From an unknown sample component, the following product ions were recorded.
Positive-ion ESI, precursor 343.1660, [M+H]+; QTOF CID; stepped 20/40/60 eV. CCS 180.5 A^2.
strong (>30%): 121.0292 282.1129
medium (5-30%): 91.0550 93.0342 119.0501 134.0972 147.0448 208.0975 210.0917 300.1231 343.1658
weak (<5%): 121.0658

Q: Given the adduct [M+H]+, what is the neutral mass? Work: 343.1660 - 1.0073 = 342.1587 Da.
Formula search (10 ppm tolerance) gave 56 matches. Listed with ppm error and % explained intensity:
C12H22N8O2S +0.2 ppm, 91%
C19H22N2O4 +2.2 ppm, 100%
C13H23N6O3P +5.3 ppm, 100%
C12H19FN8O3 +6.7 ppm, 100%
Fragment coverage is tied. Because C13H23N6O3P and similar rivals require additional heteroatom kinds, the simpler C19H22N2O4 is chosen (+2.2 ppm; RDBE 10).
Assign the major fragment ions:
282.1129 C17H16NO3+, loss of C2H7NO
210.0917 C14H12NO+, loss of C5H11NO3
147.0448 C9H7O2+, loss of C10H16N2O2
121.0292 C7H5O2+, loss of C12H18N2O2
93.0342 C6H5O+, loss of C13H18N2O3
Which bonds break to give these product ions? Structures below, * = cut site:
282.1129 *C(=O)c1cccc(OC(C)C(=O)Nc2cccc(C)c2)c1
121.0292 *Oc1cccc(C(*)=O)c1
93.0342 *Oc1cccc(*)c1
Record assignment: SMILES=c1(C(=O)NCCO)cccc(OC(C)C(=O)Nc2cccc(C)c2)c1; formula=C19H22N2O4
